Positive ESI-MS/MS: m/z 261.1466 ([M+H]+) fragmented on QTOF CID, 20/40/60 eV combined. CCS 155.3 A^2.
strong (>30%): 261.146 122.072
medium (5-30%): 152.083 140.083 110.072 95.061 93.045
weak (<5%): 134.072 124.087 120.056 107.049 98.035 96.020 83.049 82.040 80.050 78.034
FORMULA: C12H16N6O
SMILES: Cc1cnc(NCC2CCOC2c2ncn[nH]2)nc1
NAME: 5-methyl-N-{[(2S,3S)-2-(1H-1,2,4-triazol-5-yl)oxolan-3-yl]methyl}pyrimidin-2-amine
